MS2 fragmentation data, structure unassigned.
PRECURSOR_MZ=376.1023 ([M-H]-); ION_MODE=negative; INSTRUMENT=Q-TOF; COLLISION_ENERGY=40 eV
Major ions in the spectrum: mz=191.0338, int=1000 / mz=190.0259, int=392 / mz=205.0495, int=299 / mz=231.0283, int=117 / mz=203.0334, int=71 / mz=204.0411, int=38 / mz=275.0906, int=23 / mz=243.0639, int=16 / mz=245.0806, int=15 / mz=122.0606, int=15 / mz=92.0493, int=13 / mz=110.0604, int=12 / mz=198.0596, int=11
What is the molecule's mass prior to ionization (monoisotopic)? 377.1097. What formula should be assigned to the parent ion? C19H19FNO4S-. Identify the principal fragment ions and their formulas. 231.0283 C13H8FOS-, 203.0334 C12H8FS-, 191.0338 C11H8FS-, 190.0259 C11H7FS-. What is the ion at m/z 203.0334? C12H8FS-. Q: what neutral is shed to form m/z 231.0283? C6H11NO3. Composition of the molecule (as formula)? C19H20FNO4S. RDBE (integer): 10. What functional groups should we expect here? carboxylic acid; amide; benzene ring; thiophene; aryl fluoride. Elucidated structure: c1(-c2sc(C(=O)N(CC(=O)O)C3CCOCC3)cc2C)ccc(F)cc1. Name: 2-{1-[5-(4-fluorophenyl)-4-methylthiophen-2-yl]-N-(oxan-4-yl)formamido}acetic acid.
